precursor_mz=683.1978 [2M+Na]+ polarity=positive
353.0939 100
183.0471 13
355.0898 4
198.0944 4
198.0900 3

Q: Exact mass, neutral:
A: 330.1038
Q: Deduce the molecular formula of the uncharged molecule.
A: C17H18N2O3S
Q: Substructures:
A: amide; thioether; benzene ring; furan
Q: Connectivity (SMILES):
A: Cc1cccc(NC(=O)C2CSCN2C(=O)c2occc2C)c1
Q: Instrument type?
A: Bruker timsTOF Pro 2
Q: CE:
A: 60 eV
Q: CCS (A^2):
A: 252.5
